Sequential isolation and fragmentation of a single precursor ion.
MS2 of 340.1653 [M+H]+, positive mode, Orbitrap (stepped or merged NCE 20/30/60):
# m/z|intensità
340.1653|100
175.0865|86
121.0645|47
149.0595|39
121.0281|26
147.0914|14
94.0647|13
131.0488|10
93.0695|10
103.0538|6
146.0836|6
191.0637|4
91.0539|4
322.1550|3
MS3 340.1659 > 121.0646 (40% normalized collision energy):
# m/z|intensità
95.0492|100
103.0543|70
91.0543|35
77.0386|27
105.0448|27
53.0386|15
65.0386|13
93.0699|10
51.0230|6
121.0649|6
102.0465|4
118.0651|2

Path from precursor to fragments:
C19H22N3O3+ -(C11H13N3O2)-> C8H9O+
- Give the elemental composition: C19H21N3O3
- Annotated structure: CCOc1ccccc1C(=O)NCCc1nc(-c2ccco2)cn1C
